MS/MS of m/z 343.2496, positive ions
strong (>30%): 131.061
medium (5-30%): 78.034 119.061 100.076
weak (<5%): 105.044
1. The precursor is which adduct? [M+H]+
2. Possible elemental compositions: C20H30N4O (+1.1 ppm), C20H38S2 (+2.4 ppm), C10H31FN10S (-4.3 ppm), C19H34O5 (+5.0 ppm), C17H34N4OS (-8.8 ppm); 15 CHNOPSFCl formulas within 10 ppm
3. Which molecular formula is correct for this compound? C20H30N4O
4. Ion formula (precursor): C20H31N4O+
5. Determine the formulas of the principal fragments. 131.061 C8H7N2+; 119.061 C7H7N2+; 100.076 C5H10NO+
6. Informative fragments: 100.076 = methylene-morpholinium
7. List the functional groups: secondary amine, tertiary amine, pyridine, morpholine, imidazole
8. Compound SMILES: n12ccccc1ncc2CNCC1(CN2CCOCC2)CCCCC1
9. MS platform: Bruker timsTOF Pro 2
10. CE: 60 eV
11. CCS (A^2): 179.9
